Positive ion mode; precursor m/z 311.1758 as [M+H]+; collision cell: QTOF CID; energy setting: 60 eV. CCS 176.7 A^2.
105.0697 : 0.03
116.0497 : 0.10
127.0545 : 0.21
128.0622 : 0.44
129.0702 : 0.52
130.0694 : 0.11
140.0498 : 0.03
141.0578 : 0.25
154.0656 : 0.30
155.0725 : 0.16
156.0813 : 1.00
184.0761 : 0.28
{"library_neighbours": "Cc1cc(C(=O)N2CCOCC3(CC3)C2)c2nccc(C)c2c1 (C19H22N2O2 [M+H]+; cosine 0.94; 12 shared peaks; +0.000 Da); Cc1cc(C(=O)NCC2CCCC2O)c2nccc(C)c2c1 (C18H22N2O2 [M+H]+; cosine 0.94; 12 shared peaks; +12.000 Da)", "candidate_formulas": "C19H22N2O2 (+1.3 ppm), C13H28Cl2N4 (-1.9 ppm), C14H23ClN6 (+4.0 ppm); 26 CHNOPSFCl formulas within 10 ppm", "formula": "C19H22N2O2", "fragments": "184.0761 C12H10NO+, 156.0813 C11H10N+, 154.0656 C11H8N+", "smiles": "Cc1cc(C(=O)N2CCC(O)(C3CC3)C2)c2nccc(C)c2c1", "name": "3-cyclopropyl-1-(4,6-dimethylquinoline-8-carbonyl)pyrrolidin-3-ol"}
